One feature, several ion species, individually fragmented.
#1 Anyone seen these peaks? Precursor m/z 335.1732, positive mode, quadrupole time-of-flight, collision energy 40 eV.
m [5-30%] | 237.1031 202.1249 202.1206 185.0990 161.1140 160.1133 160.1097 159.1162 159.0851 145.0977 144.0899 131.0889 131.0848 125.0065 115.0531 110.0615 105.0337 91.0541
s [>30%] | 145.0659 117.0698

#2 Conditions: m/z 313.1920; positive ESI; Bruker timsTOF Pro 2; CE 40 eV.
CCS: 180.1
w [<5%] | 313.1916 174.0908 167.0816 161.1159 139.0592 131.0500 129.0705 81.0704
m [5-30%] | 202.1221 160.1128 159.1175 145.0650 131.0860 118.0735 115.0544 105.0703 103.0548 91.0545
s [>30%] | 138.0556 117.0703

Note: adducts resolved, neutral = 312.1840 from 335.1732 as [M+Na]+, 312.1847 from 313.1920 as [M+H]+.
Question: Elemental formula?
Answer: C19H24N2O2
Question: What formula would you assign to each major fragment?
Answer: from the [M+Na]+ precursor, 202.1249 C13H16NO+, 160.1133 C11H14N+, 117.0698 C9H9+, 105.0337 C7H5O+, 91.0541 C7H7+
Question: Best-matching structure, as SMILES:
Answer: CC(C)c1cc(C(=O)N2CCC(C)(c3ccccc3)CC2)no1
